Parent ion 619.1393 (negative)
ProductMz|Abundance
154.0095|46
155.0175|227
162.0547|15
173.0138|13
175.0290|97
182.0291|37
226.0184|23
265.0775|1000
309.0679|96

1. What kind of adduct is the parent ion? [2M-H]-
2. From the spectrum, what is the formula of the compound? C12H14N4O4S
3. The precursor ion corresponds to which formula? C24H27N8O8S2-
4. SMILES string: Cc1cc(S(=O)(=O)NCc2nncn2C)ccc1C(=O)O
5. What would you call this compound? 2-methyl-4-{[(4-methyl-4H-1,2,4-triazol-3-yl)methyl]sulfamoyl}benzoic acid
6. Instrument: Bruker timsTOF Pro 2
7. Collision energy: 60 eV
8. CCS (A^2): 228.8
